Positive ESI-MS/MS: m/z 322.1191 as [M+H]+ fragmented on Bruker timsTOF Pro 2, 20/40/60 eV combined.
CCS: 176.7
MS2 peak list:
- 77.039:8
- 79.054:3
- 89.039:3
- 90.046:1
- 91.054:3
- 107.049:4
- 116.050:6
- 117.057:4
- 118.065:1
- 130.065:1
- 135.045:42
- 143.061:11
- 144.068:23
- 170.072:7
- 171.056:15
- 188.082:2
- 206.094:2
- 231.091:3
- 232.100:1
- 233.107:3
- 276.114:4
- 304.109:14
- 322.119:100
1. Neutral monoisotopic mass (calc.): 321.1113
2. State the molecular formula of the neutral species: C18H15N3O3
3. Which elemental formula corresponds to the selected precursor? C18H16N3O3+
4. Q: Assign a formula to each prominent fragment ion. 171.056 C10H7N2O+, 144.068 C9H8N2+, 135.045 C8H7O2+
5. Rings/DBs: 13
6. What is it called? 3-({[3-(1H-imidazol-1-yl)phenyl]formamido}methyl)benzoic acid
7. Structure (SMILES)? c1nccn1-c1cccc(C(=O)NCc2cccc(C(=O)O)c2)c1
